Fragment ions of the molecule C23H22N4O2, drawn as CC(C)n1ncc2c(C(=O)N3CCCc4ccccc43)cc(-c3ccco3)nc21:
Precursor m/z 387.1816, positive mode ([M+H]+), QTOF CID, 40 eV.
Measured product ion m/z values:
132.0818|5 "C9H10N+"
133.0885|3 "C9H11N+"
184.0517|12 "C10H6N3O+"
185.0592|27
186.0667|16 "C10H8N3O+"
212.0463|11 "C11H6N3O2+"
226.0986|7 "C13H12N3O+"
289.1127|11 "C17H13N4O+"
317.1048|3 "C18H13N4O2+"
317.1412|29 "C19H17N4O+"
345.1352|100 "C20H17N4O2+"
387.1835|7 "C23H23N4O2+"
Ion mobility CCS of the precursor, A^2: 193.9
